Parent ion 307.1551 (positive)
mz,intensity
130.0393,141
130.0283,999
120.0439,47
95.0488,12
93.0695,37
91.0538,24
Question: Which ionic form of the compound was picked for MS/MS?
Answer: [M+H]+
Question: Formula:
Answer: C18H18N4O
Question: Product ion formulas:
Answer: 130.0283 C8H4NO+, 120.0439 C7H6NO+, 93.0695 C7H9+
Question: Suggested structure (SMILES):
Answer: N#Cc1cccc(C(=O)N2C3CCC2CC(n2cccn2)C3)c1
Question: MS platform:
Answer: Orbitrap ID-X
Question: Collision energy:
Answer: NCE 60%
